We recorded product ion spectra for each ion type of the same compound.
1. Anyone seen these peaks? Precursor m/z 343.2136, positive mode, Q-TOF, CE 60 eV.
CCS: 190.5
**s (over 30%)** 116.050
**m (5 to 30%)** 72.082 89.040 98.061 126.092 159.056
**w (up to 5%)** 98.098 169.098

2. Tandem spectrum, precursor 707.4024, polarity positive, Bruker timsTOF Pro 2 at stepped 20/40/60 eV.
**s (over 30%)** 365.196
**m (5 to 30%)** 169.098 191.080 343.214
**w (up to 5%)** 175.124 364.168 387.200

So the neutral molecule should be 342.2063 from 343.2136 as [M+H]+; 342.2066 from 707.4024 as [2M+Na]+.
FORMULA	C19H26N4O2
FRAGMENTS	from the [2M+Na]+ precursor, 365.196 C19H26N4NaO2+; 191.080 C8H12N2NaO2+; 169.098 C8H13N2O2+
NAME	1-[(4-cyanophenyl)methyl]-3-[3-oxo-3-(pyrrolidin-1-yl)propyl]-1-(propan-2-yl)urea
SMILES	CC(C)N(Cc1ccc(C#N)cc1)C(=O)NCCC(=O)N1CCCC1
